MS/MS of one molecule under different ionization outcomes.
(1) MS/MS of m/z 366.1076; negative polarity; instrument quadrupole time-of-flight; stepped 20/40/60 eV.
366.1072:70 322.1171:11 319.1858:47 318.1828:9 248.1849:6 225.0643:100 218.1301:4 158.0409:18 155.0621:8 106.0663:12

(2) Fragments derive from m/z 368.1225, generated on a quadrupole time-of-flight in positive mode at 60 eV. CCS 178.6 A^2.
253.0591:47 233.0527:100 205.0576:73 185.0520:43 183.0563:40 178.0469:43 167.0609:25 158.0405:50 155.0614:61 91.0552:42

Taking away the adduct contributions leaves 367.1149 from 366.1076 as [M-H]-, 367.1152 from 368.1225 as [M+H]+.
FORMULA: C17H16F3N3O3
FRAGMENTS: from the [M+H]+ precursor, 253.0591 C12H8F3N2O+; 233.0527 C12H7F2N2O+; 205.0576 C11H7F2N2+; 167.0609 C11H7N2+
SMILES: Cc1ccccc1-n1ncc(C(=O)N2CCC(C(=O)O)C2)c1C(F)(F)F
NAME: 1-[1-(2-methylphenyl)-5-(trifluoromethyl)-1H-pyrazole-4-carbonyl]pyrrolidine-3-carboxylic acid
